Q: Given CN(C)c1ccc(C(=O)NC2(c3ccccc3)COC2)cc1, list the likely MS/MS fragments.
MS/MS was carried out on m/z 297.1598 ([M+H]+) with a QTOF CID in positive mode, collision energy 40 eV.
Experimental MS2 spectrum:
77.0390 0.04 "C6H5+"; 79.0548 0.05 "C6H7+"; 91.0548 0.04 "C7H7+"; 103.0546 0.06 "C8H7+"; 105.0577 0.05 "C7H7N+"; 105.0705 0.09 "C8H9+"; 106.0666 0.02 "C7H8N+"; 115.0548 0.02 "C9H7+"; 120.0815 0.14 "C8H10N+"; 122.0970 0.05 "C8H12N+"; 134.0608 0.35 "C8H8NO+"; 147.0928 0.12 "C9H11N2+"; 148.0768 1.00 "C9H10NO+"; 165.1034 0.02 "C9H13N2O+"; 267.1496 0.04 "C17H19N2O+"
